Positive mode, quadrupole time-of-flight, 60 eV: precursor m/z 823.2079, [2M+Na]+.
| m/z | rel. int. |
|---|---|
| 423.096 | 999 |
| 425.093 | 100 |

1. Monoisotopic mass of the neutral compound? 400.1068
2. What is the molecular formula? C18H19F3N2O3S
3. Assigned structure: O=S(=O)(c1cccc(NCc2ccc(C(F)(F)F)cc2)c1)N1CCOCC1
